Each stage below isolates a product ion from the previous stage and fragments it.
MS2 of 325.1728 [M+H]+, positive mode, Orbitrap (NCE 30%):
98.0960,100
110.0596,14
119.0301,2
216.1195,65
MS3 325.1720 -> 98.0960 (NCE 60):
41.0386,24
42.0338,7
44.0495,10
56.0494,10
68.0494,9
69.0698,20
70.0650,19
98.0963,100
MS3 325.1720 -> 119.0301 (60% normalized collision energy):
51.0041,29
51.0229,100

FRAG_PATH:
C17H23F2N2O2+ -(C11H11F2NO2)-> C6H12N+
C17H23F2N2O2+ -(C12H18N2O)-> C5H5F2O+
FORMULA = C17H22F2N2O2
SMILES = C1CC(COc2ccncc2C)CCN1C(=O)C1CC(F)(F)C1
NAME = 4-{[1-(3,3-difluorocyclobutanecarbonyl)piperidin-4-yl]methoxy}-3-methylpyridine
